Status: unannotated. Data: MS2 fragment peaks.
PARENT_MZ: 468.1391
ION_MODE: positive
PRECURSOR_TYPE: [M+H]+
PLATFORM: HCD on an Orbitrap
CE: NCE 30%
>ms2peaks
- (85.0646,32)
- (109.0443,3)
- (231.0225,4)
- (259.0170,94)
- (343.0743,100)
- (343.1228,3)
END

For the [M+H]+ case the neutral comes to 468.1391 - 1.0073 = 467.1318 Da.
Taking C24H22FN3O4S from the 155 candidates at 5 ppm (+0.7 ppm error, RDBE 15).
Formulas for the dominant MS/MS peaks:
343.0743 C17H15N2O4S+, loss of C7H8FN
259.0170 C12H7N2O3S+, loss of C12H16FNO
231.0225 C11H7N2O2S+, loss of C13H16FNO2
85.0646 C5H9O+, loss of C19H14FN3O3S
Candidate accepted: O=C(CSc1nc2c(oc3ccccc32)c(=O)n1CC1CCCO1)NCc1ccc(F)cc1, C24H22FN3O4S.
